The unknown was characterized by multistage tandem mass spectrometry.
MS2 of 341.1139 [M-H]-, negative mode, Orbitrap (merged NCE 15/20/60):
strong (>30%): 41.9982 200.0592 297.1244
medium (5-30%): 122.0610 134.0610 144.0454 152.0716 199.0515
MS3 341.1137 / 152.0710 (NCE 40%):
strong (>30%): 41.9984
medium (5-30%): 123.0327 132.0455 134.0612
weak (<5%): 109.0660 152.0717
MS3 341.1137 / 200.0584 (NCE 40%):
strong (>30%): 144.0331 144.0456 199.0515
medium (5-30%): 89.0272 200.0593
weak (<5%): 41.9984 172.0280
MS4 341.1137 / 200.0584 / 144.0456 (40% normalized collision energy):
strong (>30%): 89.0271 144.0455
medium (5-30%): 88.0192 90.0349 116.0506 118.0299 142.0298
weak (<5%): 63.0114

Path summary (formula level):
C18H17N2O5-, minus C10H7NO3 gives C8H10NO2-
C18H17N2O5-, minus C7H9O3 gives C11H8N2O2-, minus C2H2NO gives C9H6NO-
Composition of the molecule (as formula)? C18H18N2O5
Connectivity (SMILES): O=C(NC(C(=O)O)c1ccc2c(c1)CCO2)c1noc2c1CCCC2
Assigned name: 2-(2,3-dihydro-1-benzofuran-5-yl)-2-[(4,5,6,7-tetrahydro-1,2-benzoxazol-3-yl)formamido]acetic acid
